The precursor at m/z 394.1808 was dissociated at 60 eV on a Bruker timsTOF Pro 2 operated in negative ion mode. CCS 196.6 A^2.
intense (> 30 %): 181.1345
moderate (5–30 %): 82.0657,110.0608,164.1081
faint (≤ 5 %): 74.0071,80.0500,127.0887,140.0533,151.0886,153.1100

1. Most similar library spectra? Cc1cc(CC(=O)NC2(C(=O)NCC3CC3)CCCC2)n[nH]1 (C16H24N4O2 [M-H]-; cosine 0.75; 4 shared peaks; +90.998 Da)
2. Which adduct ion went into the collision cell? [M+HCOO]-
3. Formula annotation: C18H27N3O2S
4. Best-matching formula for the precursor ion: C19H28N3O4S-
5. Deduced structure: Cc1nc(CCCC(=O)NC2(C(=O)NCC3CC3)CCCC2)cs1
